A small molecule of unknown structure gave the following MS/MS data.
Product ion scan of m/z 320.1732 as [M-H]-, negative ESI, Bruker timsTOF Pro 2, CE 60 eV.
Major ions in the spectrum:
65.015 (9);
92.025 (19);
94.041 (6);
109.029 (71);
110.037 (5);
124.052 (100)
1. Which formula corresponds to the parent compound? C15H23N5O3
2. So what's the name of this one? 1-({[(2-methoxypyrimidin-4-yl)carbamoyl]amino}methyl)-N,N-dimethylcyclopentane-1-carboxamide
3. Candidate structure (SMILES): COc1nccc(NC(=O)NCC2(C(=O)N(C)C)CCCC2)n1
